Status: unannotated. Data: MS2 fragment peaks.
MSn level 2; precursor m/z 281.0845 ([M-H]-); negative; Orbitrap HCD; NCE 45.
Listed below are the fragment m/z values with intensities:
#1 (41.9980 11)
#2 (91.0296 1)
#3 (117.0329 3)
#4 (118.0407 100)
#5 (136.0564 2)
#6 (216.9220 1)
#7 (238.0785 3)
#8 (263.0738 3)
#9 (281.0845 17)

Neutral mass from [M-H]-: 281.0845 + 1.0073 = 282.0918 Da.
Q: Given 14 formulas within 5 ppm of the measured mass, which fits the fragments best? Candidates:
C15H11FN4O +0.3 ppm, 89%
C12H12F2N4O2 -3.7 ppm, 84%
C18H10N4 +4.4 ppm, 83%
C10H11F5N4 +4.9 ppm, 84%
C10H11F5N4 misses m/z 263.0738; C15H11FN4O gets it as C15H8FN4-.
We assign C15H11FN4O, which fits the MS/MS peaks best (+0.3 ppm; RDBE = 12).
My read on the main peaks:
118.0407 C6H4N3-, loss of C9H6FNO
41.9980 CNO-, loss of C14H10FN3; cyanate
So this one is 6-fluoro-1-{3H-imidazo[4,5-b]pyridine-7-carbonyl}-2,3-dihydro-1H-indole, C15H11FN4O, with SMILES n1c[nH]c2c(C(=O)N3CCc4ccc(F)cc43)ccnc12.
